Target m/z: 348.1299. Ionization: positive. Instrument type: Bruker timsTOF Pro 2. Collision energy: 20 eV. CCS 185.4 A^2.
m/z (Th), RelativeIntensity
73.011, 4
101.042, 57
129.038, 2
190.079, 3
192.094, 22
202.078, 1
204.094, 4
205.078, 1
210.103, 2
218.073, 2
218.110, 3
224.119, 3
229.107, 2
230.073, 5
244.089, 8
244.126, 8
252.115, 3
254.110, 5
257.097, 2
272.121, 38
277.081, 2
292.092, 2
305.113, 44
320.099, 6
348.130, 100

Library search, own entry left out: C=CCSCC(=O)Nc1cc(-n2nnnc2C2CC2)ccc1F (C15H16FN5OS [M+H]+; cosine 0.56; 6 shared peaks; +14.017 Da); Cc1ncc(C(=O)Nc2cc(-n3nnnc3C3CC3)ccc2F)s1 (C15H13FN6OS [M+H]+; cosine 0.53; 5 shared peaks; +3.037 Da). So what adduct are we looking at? [M+H]+. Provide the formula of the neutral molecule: C16H18FN5OS. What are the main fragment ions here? 320.099 C14H15FN5OS+, 101.042 C5H9S+, 73.011 C3H5S+. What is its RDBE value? 10. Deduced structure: CSC1(C(=O)Nc2cc(-n3nnnc3C3CC3)ccc2F)CCC1. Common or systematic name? N-[5-(5-cyclopropyl-1H-1,2,3,4-tetrazol-1-yl)-2-fluorophenyl]-1-(methylsulfanyl)cyclobutane-1-carboxamide.
